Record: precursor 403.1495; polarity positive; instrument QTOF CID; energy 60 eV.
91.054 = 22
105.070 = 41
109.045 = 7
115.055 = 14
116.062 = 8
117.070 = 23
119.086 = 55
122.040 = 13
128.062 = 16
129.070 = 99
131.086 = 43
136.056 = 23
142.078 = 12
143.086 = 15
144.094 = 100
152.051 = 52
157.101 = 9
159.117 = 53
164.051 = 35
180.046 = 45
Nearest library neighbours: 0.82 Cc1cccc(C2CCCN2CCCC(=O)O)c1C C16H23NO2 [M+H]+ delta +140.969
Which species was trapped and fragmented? [M+H]+
Which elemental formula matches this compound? C21H23FN2O3S
Can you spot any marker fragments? 91.054 = benzyl/tropylium
SMILES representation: Cc1cccc(C2CCCN2S(=O)(=O)c2cc3c(cc2F)NC(=O)CC3)c1C
